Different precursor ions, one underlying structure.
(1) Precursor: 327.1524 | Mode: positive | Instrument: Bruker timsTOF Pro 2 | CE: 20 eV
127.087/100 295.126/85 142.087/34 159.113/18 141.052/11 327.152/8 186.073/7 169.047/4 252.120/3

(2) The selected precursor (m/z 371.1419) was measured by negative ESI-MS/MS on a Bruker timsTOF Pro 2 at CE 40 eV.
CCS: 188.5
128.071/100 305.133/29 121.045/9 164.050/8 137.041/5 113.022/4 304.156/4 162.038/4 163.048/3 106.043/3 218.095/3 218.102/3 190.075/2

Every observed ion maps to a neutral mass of 326.1451 from 327.1524 as [M+H]+, 326.1437 from 371.1419 as [M+HCOO]-.
What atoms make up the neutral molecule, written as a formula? C16H20F2N2O3
Fragment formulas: from the [M+H]+ precursor, 295.126 C15H17F2N2O2+, 159.113 C7H15N2O2+, 142.087 C7H12NO2+, 141.052 C8H7F2+, 127.087 C6H11N2O+
Compound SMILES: COC(=O)N1CCC(NC(=O)CCc2cccc(F)c2F)CC1
